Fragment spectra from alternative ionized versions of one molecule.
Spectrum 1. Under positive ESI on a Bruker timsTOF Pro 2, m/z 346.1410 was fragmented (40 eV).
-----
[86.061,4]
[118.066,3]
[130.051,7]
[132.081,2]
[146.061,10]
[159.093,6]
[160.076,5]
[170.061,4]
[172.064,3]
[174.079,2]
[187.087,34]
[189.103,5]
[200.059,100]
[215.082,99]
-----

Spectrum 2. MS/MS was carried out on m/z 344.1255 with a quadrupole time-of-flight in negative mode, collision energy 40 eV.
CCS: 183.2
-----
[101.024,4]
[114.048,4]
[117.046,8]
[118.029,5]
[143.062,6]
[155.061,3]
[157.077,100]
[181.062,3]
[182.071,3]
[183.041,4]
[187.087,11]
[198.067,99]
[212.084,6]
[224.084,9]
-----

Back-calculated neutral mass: 345.1337 from 346.1410 as [M+H]+, 345.1328 from 344.1255 as [M-H]-.
- Chemical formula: C17H19N3O5
- Peak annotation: from the [M-H]- precursor, 224.084 C13H10N3O-, 212.084 C12H10N3O-, 198.067 C11H8N3O-, 187.087 C11H11N2O-, 157.077 C10H9N2-
- Structure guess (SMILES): COc1ccccc1-c1nn(C)cc1C(=O)N1CCOC(C(=O)O)C1
